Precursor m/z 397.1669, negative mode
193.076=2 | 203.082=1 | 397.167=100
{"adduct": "[M-H]-", "formula": "C24H22N4O2", "smiles": "CN(C)C(=O)Cc1ccc(NC(=O)c2ccc(-n3cnc4ccccc43)cc2)cc1", "instrument": "Orbitrap ID-X", "collision_energy": "NCE 20"}
